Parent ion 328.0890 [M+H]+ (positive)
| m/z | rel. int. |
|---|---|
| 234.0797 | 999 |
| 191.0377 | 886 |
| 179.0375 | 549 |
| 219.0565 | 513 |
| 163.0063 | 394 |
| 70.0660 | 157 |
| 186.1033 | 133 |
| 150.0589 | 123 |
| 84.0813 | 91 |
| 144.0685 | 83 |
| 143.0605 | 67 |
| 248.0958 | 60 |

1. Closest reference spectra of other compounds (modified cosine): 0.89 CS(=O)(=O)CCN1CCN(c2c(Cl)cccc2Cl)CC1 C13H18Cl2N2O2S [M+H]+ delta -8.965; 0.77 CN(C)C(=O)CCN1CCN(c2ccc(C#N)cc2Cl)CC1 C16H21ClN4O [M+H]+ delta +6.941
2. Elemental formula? C14H18ClN3O2S
3. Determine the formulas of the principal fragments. 234.0797 C12H13ClN3+, 191.0377 C10H8ClN2+, 179.0375 C9H8ClN2+
4. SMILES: CS(=O)(=O)CCN1CCN(c2ccc(C#N)cc2Cl)CC1
5. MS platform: Bruker timsTOF Pro 2
6. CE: 40 eV
7. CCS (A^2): 179.8
